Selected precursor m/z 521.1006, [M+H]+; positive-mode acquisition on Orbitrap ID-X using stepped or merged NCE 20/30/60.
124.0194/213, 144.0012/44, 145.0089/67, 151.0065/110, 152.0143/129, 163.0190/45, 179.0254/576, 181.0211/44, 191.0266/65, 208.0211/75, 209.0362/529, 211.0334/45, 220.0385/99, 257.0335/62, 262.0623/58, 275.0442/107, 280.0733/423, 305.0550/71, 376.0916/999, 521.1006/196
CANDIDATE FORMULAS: C21H27Cl2N2O7P (+0.1 ppm), C28H17N4O5P (-0.6 ppm), C21H18ClF5N4O4 (-0.7 ppm), C16H19Cl2F5N8O2 (+1.0 ppm), C24H19F3N2O6S (+3.3 ppm); 330 CHNOPSFCl formulas within 5 ppm
FORMULA: C21H18ClF5N4O4
PRECURSOR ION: C21H19ClF5N4O4+
RDBE: 12
CLASS: Benzene and substituted derivatives / Anilides
SMILES: CCn1c(CO)nn(-c2cc(OC(C)C(F)(F)F)c(C(=O)Nc3c(F)cccc3Cl)cc2F)c1=O
